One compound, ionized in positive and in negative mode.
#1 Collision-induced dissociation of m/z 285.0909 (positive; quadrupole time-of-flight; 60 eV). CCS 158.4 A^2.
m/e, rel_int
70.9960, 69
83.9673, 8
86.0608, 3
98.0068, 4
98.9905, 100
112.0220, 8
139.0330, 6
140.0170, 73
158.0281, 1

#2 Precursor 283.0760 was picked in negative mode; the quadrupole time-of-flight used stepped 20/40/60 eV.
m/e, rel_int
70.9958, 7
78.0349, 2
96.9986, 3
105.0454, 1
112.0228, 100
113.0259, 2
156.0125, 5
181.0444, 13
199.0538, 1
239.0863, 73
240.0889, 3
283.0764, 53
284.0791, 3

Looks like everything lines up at 284.0836 from 285.0909 as [M+H]+; 284.0833 from 283.0760 as [M-H]- neutral.
- Which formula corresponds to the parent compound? C12H16N2O4S
- What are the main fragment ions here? from the [M+H]+ precursor, 140.0170 C6H6NOS+; 139.0330 C6H7N2S+; 112.0220 C5H6NS+; 98.0068 C4H4NS+
- 2D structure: Cc1nc(C(=O)N2CCOCC2CC(=O)O)c(C)s1
